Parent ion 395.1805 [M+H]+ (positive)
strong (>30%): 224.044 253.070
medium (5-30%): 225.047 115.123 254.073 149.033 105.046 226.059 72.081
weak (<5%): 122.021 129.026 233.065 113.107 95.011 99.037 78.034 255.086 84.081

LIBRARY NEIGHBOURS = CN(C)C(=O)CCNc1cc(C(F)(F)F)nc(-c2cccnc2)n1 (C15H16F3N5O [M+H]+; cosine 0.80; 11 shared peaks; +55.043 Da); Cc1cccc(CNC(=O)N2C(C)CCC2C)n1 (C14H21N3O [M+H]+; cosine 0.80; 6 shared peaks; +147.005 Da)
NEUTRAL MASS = 394.1729
FORMULA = C18H21F3N6O
PRECURSOR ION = C18H22F3N6O+
GROUPS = amide; tertiary amine; pyridine; piperazine; pyrimidine; trifluoromethyl
SMILES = CCN1CCN(C(=O)CNc2cc(C(F)(F)F)nc(-c3cccnc3)n2)CC1
INSTRUMENT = Bruker timsTOF Pro 2
COLLISION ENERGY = 60 eV
CCS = 186.8
